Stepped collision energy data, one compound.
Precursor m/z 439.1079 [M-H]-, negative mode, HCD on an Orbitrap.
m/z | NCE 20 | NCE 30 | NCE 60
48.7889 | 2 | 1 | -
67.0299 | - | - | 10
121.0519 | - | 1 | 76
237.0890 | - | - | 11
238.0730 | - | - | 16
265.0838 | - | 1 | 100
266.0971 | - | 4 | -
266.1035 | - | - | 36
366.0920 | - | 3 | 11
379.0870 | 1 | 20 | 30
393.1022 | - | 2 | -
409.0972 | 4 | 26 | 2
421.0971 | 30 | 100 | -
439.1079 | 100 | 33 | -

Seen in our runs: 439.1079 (C21H17ClFN6O2-) tops the low-energy scan, 265.0838 (C13H9N6O-) tops the high-energy scan.
formula	C21H18ClFN6O2
class	Pyrimidines and pyrimidine derivatives
smiles	Cn1nccc1Nc1nccc(-c2ccn(C(CO)c3ccc(Cl)c(F)c3)c(=O)c2)n1
name	Ravoxertinib
